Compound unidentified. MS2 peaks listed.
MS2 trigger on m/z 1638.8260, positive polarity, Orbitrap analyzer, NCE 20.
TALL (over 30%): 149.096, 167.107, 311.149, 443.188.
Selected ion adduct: [M+NH4]+. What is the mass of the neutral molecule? 1620.7923. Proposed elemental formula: C78H124O35. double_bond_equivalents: 17. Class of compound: Prenol lipids / Terpene glycosides. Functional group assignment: ester; alcohol; glycoside. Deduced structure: C1(O)C(OC2C(O)COC(OC3C(C)OC(OC4C(OC(=O)C56CCC(C)(C)CC5C5=CCC7C8(C)CCC(OC9OC(COC%10OCC(O)C(O)C%10OC%10OCC(O)C(O)C%10O)C(O)C(O)C9O)C(C)(C)C8CCC7(C)C5(C)CC6)OC(CO)C(O)C4OC(=O)C(C)=CCCC(C)(O)C=C)C(O)C3O)C2O)OCC(O)C1O. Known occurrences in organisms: Gleditsia sinensis.
